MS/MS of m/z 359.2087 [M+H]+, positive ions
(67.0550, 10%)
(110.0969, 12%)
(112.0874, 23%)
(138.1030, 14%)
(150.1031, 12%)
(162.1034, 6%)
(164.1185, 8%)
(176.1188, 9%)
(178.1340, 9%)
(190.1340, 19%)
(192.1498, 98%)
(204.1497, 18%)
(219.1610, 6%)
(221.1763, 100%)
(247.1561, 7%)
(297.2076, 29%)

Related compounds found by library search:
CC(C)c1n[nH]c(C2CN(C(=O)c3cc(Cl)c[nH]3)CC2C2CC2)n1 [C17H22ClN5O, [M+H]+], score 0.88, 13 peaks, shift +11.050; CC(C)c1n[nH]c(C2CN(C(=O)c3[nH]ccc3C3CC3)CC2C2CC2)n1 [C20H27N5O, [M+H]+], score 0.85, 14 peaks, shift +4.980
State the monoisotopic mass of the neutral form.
358.2005
Top-ranked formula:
C19H26N4O3
Rings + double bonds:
9
Tentative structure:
CC(C)c1n[nH]c(C2CN(C(=O)C3(C(=O)O)CC=CC3)CC2C2CC2)n1
Instrument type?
Bruker timsTOF Pro 2
CE:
40 eV
Collision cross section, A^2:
184.0
